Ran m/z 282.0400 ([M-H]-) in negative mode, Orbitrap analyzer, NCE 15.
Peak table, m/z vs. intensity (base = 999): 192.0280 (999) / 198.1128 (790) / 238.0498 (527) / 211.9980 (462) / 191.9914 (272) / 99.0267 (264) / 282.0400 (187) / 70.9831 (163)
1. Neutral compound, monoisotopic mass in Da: 283.0479
2. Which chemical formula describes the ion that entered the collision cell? C13H10F2NO2S-
3. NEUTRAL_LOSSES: CO2 (carbon dioxide) to 238.0498
4. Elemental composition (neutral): C13H11F2NO2S
5. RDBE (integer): 8
6. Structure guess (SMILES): CC(C)(C(=O)O)c1csc(-c2cc(F)ccc2F)n1
